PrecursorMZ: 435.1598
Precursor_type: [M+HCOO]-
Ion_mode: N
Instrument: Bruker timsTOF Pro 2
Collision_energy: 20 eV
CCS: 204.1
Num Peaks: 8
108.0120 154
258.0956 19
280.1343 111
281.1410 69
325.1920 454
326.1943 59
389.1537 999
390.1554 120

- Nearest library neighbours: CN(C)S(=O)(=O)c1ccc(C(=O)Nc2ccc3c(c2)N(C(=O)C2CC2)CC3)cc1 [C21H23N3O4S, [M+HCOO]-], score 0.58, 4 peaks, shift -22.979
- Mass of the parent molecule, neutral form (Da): 390.1613
- Write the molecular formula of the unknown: C20H26N2O4S
- Name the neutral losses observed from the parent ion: CH2O2 (formic acid from the adduct) to 389.1537
- What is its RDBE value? 9
- Output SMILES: Cc1cccc(C2(NC(=O)c3cc(S(=O)(=O)N(C)C)oc3C)CCCC2)c1
